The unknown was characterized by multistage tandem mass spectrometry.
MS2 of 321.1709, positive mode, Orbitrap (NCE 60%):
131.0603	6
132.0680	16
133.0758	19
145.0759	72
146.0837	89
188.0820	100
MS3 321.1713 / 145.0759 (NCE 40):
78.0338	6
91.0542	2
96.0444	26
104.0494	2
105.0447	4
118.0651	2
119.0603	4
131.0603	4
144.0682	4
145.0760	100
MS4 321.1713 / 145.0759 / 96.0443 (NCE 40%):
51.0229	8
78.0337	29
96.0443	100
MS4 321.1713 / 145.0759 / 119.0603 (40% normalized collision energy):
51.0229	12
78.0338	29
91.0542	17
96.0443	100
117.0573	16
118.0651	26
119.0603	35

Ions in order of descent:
C19H21N4O+, minus C10H12N2O gives C9H9N2+, minus C2H2 gives C7H7N2+
Question: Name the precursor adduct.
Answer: [M+H]+
Question: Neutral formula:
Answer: C19H20N4O
Question: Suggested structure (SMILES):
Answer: Cc1nc2ccccn2c1CNC(=O)NCC1Cc2ccccc21
